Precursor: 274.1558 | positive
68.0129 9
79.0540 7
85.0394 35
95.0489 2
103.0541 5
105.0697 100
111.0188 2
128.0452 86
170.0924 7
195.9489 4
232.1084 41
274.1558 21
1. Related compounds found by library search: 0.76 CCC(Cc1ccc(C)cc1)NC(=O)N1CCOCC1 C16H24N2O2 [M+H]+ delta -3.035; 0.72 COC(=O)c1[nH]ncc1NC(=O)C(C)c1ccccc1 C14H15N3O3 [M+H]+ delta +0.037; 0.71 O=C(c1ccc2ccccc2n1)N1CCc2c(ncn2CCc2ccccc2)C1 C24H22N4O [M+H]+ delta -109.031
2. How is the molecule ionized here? [M+H]+
3. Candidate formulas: C12H20FN3O3 (-1.3 ppm), C7H21ClFN7O (+1.9 ppm), C15H19N3O2 (+2.9 ppm), C13H24NO3P (-3.1 ppm); 7 CHNOPSFCl formulas within 5 ppm
4. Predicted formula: C15H19N3O2
5. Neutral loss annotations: C3H6 (propene) to 232.1084
6. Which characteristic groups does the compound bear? benzene ring; pyrimidine
7. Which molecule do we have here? Mavacamten
8. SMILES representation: CC(Nc1cc(=O)n(C(C)C)c(=O)[nH]1)c1ccccc1
9. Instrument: Orbitrap ID-X
10. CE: NCE 20/30/60 merged
